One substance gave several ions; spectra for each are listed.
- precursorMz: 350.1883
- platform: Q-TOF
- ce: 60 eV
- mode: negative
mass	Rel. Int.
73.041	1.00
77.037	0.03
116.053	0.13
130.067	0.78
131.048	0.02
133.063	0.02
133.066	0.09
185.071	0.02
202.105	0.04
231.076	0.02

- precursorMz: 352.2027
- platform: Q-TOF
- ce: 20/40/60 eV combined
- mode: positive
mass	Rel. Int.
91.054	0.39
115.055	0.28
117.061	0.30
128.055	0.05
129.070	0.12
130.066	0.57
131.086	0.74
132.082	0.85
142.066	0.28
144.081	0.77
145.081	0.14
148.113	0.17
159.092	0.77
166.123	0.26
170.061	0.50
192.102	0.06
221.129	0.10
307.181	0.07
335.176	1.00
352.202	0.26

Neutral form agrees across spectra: 351.1956 from 350.1883 as [M-H]-; 351.1954 from 352.2027 as [M+H]+.
{"formula": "C21H25N3O2", "fragments": "from the [M-H]- precursor, 133.066 C9H9O-, 130.067 C9H8N-, 73.041 C2H5N2O-", "smiles": "NC(Cc1c[nH]c2ccccc12)C(=O)NCC(CCO)c1ccccc1"}
